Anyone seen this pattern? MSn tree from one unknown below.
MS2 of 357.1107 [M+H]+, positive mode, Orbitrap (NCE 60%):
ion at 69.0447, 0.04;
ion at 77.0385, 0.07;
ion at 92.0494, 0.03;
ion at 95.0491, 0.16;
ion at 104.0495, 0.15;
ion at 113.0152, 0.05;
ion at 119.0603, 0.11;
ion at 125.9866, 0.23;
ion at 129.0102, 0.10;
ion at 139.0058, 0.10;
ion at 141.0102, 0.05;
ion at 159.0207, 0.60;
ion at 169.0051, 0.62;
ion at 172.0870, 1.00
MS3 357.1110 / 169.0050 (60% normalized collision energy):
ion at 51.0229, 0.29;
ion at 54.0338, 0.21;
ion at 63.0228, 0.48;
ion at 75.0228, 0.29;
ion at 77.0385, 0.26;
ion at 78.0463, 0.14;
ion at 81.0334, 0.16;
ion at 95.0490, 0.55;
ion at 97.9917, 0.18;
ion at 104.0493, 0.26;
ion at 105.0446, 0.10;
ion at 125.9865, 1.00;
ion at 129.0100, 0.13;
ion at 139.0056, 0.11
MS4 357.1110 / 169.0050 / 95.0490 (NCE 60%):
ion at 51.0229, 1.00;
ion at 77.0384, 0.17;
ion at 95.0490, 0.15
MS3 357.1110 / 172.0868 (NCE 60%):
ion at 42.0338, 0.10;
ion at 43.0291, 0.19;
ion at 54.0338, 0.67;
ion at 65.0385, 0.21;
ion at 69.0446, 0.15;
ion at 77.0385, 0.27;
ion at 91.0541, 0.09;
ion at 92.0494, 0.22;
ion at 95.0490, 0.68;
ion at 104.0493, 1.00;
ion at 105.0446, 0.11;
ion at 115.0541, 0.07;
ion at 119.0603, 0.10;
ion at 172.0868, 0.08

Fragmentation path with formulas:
C18H18ClN4O2+, minus C10H12N4 gives C8H6ClO2+
C18H18ClN4O2+, minus C8H8ClNO2 gives C10H10N3+
Predicted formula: C18H17ClN4O2. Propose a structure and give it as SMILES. COc1cc(Cl)cc(C(=O)NCCc2nc(-c3ccccc3)n[nH]2)c1.
